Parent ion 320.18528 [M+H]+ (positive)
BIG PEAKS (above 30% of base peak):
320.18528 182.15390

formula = C18H25NO4
fragments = 182.15390 C11H20NO+
smiles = O=C(O)c1ccccc1OCCN1CCCC2(CCOCC2)C1
instrument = Orbitrap ID-X
collision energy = 20% (normalized)
